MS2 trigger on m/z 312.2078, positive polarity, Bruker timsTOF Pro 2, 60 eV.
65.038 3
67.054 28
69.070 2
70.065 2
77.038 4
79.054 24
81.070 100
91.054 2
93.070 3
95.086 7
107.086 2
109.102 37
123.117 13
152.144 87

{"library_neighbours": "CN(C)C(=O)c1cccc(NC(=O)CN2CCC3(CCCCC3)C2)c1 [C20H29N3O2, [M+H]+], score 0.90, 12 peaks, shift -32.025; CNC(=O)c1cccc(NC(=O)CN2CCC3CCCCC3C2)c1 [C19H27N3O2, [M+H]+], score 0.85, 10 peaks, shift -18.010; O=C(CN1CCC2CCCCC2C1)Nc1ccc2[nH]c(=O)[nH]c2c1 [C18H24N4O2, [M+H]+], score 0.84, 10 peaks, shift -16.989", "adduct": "[M+H]+", "candidate_formulas": "C19H25N3O (+2.4 ppm), C17H30NO2P (-2.9 ppm), C11H29N5O3S (+4.5 ppm), C15H31ClFNO2 (-7.1 ppm); 15 CHNOPSFCl formulas within 10 ppm", "formula": "C19H25N3O", "diagnostic_ions": "77.038 = phenyl", "rdbe": "9", "smiles": "n1nc(CN2C(C)CC3CCCCC32)oc1Cc1ccccc1"}
